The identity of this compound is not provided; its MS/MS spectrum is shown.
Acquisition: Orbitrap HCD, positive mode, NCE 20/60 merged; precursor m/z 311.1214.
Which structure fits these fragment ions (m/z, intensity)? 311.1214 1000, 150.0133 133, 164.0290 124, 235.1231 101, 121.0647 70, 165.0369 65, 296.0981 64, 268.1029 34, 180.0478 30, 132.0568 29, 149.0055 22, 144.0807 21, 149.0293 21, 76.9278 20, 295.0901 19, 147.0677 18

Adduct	[M+H]+
Neutral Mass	310.1140
Precursor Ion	C18H19N2OS+
Formula	C18H18N2OS
Groups	methoxy, aniline nitrogen, benzene ring, thiazole
Smiles	COc1ccc(-c2csc(Nc3cccc(C)c3C)n2)cc1
